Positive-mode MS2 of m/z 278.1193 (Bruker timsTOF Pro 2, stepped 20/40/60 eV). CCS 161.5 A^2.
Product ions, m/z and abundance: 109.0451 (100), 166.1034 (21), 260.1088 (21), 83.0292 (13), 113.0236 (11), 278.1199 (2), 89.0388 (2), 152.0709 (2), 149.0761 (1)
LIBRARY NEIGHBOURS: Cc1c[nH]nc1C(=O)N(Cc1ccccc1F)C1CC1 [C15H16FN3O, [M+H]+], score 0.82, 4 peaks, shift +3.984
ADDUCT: [M+H]+
CANDIDATE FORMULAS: C8H16FN7OS (-0.3 ppm), C7H18ClF2N5O2 (+1.1 ppm), C10H19F4NOS (-1.2 ppm), C15H16FNO3 (+2.2 ppm), C10H17ClFN5O (+5.3 ppm); 22 CHNOPSFCl formulas within 10 ppm
FORMULA: C15H16FNO3
FRAGMENTS: 260.1088 C15H15FNO2+, 166.1034 C10H13FN+, 109.0451 C7H6F+
GROUPS: carboxylic acid; amide; benzene ring; aryl fluoride
SMILES: O=C(O)C1CC1C(=O)N(Cc1cccc(F)c1)C1CC1
